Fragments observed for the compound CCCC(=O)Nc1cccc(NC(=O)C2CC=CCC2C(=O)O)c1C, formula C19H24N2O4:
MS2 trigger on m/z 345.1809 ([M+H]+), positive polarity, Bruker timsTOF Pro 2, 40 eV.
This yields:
strong (>30%): 149.071 [C8H9N2O+] 123.092 [C7H11N2+] 219.114 [C12H15N2O2+]
medium (5-30%): 229.134 [C14H17N2O+] 79.055 [C6H7+] 106.065 [C7H8N+] 121.076 [C7H9N2+] 81.070 [C6H9+] 193.134 [C11H17N2O+] 175.087 [C10H11N2O+] 124.077 [C7H10NO+] 187.085 [C11H11N2O+]
weak (<5%): 107.051 [C7H7O+]
CCS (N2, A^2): 187.5
